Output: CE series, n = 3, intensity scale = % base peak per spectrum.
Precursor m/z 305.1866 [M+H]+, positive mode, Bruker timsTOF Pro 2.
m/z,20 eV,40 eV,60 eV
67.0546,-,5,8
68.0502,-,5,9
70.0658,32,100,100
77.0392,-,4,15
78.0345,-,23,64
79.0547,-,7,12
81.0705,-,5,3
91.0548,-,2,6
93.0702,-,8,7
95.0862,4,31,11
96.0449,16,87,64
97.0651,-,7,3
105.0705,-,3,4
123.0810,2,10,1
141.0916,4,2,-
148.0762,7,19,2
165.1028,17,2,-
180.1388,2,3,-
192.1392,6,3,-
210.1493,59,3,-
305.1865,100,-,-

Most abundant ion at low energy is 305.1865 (C17H25N2O3+); at high energy it is 70.0658 (C4H8N+).
What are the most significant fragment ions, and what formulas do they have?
210.1493 C12H20NO2+, 165.1028 C9H13N2O+, 148.0762 C9H10NO+, 96.0449 C5H6NO+, 95.0862 C7H11+, 79.0547 C6H7+, 78.0345 C5H4N+, 77.0392 C6H5+
Elemental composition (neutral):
C17H24N2O3
Please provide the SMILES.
O1CCC(CCC(=O)N2CCC(Oc3ccccn3)C2)CC1
